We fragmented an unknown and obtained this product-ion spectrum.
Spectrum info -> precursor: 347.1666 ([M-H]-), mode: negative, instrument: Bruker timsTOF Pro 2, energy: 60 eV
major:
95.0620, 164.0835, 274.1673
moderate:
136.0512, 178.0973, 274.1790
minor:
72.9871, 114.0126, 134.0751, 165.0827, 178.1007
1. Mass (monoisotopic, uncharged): 348.1732
2. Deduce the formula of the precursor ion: C16H23N6OS-
3. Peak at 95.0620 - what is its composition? C5H7N2-
4. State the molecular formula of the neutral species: C16H24N6OS
5. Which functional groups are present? amide; tertiary amine; piperidine; pyrazole
6. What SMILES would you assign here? Cc1cc(C)n(CC2CCCCN2CC(=O)Nc2nnc(C)s2)n1
